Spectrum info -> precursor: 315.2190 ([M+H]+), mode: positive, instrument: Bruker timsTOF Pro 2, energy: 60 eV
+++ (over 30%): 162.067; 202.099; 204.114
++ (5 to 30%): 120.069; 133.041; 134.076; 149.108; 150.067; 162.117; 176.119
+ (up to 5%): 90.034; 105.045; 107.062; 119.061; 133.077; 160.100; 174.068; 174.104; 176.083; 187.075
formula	C18H26N4O
fragments	204.114 C11H14N3O+, 202.099 C11H12N3O+, 176.119 C10H14N3+, 162.117 C10H14N2+, 162.067 C8H8N3O+, 150.067 C7H8N3O+, 133.041 C7H5N2O+, 120.069 C7H8N2+
rdbe	8
groups	urea; pyridine; pyrrolidine
smiles	O=C(NCc1ccnc(N2CCCC2)c1)NC(C1CC1)C1CC1
name	3-(dicyclopropylmethyl)-1-{[2-(pyrrolidin-1-yl)pyridin-4-yl]methyl}urea
